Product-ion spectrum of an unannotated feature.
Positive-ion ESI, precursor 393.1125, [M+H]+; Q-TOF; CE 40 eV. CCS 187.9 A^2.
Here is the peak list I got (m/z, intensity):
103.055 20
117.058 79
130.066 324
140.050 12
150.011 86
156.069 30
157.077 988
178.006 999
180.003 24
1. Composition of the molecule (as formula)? C21H17ClN4O2
2. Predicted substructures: amide, benzene ring, pyrazole, aryl chloride
3. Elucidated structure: Cc1onc(-c2ccccc2Cl)c1C(=O)NCc1ccccc1-n1cccn1
